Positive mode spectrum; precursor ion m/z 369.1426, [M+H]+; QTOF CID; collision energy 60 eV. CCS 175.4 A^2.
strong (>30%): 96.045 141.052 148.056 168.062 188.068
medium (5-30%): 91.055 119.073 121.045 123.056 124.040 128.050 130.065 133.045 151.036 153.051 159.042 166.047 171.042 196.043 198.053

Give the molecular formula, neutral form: C18H19F3N2O3
Deduced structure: Cc1cc(CC(=O)N2CC(c3cccc(C(F)(F)F)c3)OCC2C)no1
What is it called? 2-(5-methyl-1,2-oxazol-3-yl)-1-{5-methyl-2-[3-(trifluoromethyl)phenyl]morpholin-4-yl}ethan-1-one
